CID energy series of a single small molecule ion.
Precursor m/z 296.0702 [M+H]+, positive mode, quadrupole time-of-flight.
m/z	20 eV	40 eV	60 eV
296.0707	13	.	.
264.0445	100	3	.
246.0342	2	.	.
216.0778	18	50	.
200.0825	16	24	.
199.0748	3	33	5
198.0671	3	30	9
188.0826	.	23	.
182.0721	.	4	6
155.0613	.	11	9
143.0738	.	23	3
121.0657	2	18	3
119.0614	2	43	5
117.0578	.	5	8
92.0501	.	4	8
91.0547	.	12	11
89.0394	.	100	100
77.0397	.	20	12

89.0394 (C7H5+) becomes the base peak at high energy, while 264.0445 (C11H10N3O3S+) holds that role at low energy.
FRAGMENTS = 264.0445 C11H10N3O3S+, 121.0657 C8H9O+, 91.0547 C7H7+, 89.0394 C7H5+, 77.0397 C6H5+
FORMULA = C12H13N3O4S
SMILES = COCc1cccc(S(=O)(=O)Nc2ccc(O)nn2)c1
